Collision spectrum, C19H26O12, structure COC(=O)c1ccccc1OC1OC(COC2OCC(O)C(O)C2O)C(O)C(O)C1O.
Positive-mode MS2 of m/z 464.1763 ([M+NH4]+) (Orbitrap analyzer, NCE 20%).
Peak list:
mz: 73.028 | h: 0.275 | annotation: C3H5O2+
mz: 85.028 | h: 0.130 | annotation: C4H5O2+
mz: 97.028 | h: 0.239 | annotation: C5H5O2+
mz: 115.039 | h: 0.617 | annotation: C5H7O3+
mz: 127.039 | h: 0.144 | annotation: C6H7O3+
mz: 133.050 | h: 0.175 | annotation: C5H9O4+
mz: 145.050 | h: 0.217 | annotation: C6H9O4+
mz: 153.055 | h: 1.000 | annotation: C8H9O3+
mz: 163.060 | h: 0.058 | annotation: C6H11O5+
mz: 223.061 | h: 0.072 | annotation: C11H11O5+
mz: 241.071 | h: 0.089 | annotation: C11H13O6+
mz: 259.082 | h: 0.068 | annotation: C11H15O7+
